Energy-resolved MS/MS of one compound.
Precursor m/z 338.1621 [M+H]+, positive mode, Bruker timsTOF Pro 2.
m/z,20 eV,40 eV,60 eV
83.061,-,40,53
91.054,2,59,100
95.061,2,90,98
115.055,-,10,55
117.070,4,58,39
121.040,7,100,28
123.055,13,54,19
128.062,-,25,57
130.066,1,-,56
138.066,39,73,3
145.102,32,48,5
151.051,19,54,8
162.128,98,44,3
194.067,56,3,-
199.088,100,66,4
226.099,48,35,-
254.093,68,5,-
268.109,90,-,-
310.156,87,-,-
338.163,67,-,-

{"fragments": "194.067 C7H8N5O2+, 162.128 C11H16N+, 145.102 C11H13+, 130.066 C9H8N+, 128.062 C10H8+, 91.054 C7H7+", "formula": "C18H19N5O2", "smiles": "Cc1cn2nnc(C(=O)NC3(c4ccccc4)CC3(C)C)c2c(=O)[nH]1"}
